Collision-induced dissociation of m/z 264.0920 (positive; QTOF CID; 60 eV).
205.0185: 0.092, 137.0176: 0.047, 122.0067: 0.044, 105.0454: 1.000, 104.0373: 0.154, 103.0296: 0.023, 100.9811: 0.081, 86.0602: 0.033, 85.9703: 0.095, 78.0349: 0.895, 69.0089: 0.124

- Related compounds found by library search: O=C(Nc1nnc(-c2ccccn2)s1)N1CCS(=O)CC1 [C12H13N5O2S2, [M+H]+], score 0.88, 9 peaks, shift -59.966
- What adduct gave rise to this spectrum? [M+H]+
- What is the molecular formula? C11H13N5OS
- What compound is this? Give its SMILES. CCN(C)C(=O)Nc1nnc(-c2ccccn2)s1
